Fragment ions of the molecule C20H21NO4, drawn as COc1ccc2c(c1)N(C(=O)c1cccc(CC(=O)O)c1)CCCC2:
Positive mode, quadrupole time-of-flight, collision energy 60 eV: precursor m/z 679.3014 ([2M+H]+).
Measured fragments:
strong (>30%): 163.0396 [C9H7O3+] 340.1551 [C20H22NO4+]
medium (5-30%): 135.0811 [C9H11O+] 294.1492 [C19H20NO2+] 147.0814 [C10H11O+]
weak (<5%): 119.0493 [C8H7O+] 161.0969 [C11H13O+]
